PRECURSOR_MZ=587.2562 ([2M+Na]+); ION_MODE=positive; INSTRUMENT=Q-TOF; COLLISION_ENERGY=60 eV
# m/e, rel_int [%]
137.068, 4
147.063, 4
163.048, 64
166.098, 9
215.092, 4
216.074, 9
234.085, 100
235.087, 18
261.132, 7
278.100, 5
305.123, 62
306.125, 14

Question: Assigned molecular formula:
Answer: C12H18N4O4
Question: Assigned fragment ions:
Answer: 216.074 C9H11N3NaO2+, 166.098 C8H12N3O+, 163.048 C6H8N2NaO2+
Question: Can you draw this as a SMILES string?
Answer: CC(NC(=O)CN(C)C(=O)C(C)n1cccn1)C(=O)O
